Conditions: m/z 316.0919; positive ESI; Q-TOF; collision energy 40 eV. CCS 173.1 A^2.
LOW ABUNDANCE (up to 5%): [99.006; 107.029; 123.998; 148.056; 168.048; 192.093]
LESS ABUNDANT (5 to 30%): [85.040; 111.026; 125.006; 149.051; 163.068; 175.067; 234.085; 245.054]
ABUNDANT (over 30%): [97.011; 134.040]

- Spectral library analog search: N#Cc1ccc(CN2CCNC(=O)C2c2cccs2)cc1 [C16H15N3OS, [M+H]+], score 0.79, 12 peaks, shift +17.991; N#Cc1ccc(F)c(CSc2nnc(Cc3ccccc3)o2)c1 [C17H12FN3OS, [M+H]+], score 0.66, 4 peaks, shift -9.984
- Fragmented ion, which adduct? [M+H]+
- What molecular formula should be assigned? C16H14FN3OS
- Formula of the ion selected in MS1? C16H15FN3OS+
- Peak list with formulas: 245.054 C13H10FN2S+; 175.067 C10H8FN2+; 163.068 C9H8FN2+; 149.051 C8H6FN2+; 134.040 C8H5FN+; 125.006 C6H5OS+; 97.011 C5H5S+; 85.040 C3H5N2O+
- Which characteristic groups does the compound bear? lactam; tertiary amine; nitrile; benzene ring; piperazine; thiophene; aryl fluoride
- Best-matching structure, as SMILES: N#Cc1ccc(F)c(CN2CCNC(=O)C2c2cccs2)c1
- Name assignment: 4-fluoro-3-{[3-oxo-2-(thiophen-2-yl)piperazin-1-yl]methyl}benzonitrile
